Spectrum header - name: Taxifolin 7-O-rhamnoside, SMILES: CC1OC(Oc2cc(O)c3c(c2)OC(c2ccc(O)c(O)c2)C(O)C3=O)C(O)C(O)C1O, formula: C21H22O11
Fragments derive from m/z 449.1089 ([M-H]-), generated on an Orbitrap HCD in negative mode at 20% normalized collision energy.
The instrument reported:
m/z 125.0239 | intensity 6 | assignment C6H5O3-
m/z 177.0191 | intensity 4 | assignment C9H5O4-
m/z 275.0555 | intensity 14 | assignment C14H11O6-
m/z 285.0394 | intensity 24 | assignment C15H9O6-
m/z 303.0499 | intensity 100 | assignment C15H11O7-
m/z 325.0550 | intensity 8 | assignment C14H13O9-
m/z 327.0711 | intensity 7 | assignment C14H15O9-
m/z 421.1169 | intensity 4
m/z 431.0963 | intensity 5 | assignment C21H19O10-
m/z 449.1095 | intensity 5 | assignment C21H21O11-
